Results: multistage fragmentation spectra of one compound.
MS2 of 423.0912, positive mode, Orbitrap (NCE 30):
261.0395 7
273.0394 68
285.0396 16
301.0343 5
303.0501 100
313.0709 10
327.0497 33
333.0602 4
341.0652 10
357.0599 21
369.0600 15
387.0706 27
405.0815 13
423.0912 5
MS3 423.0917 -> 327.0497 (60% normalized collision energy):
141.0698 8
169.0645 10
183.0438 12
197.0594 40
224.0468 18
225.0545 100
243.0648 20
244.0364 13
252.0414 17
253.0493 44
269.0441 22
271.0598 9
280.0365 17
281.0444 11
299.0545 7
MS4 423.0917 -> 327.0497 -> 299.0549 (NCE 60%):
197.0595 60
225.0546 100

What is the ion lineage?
C19H19O11+ -(C2H8O4)-> C17H11O7+ -(CO)-> C16H11O6+
1. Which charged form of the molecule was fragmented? [M+H]+
2. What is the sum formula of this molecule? C19H18O11
3. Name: Isomangiferin
4. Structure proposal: O=c1c2cc(O)c(O)cc2oc2c(C3OC(CO)C(O)C(O)C3O)c(O)cc(O)c12
